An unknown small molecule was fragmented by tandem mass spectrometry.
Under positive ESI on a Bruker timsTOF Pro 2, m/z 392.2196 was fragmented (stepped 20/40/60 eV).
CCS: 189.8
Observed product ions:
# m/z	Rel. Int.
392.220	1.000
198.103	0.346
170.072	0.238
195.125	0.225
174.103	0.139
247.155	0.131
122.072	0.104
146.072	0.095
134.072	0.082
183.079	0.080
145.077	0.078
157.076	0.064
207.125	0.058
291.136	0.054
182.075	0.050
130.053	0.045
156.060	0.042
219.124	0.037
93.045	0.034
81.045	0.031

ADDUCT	[M+H]+
FORMULA	C21H25N7O
SMILES	Cc1nc(C(=O)N(C)C)nc(N2CCC(Nc3ccnc4cccnc34)C2)c1C
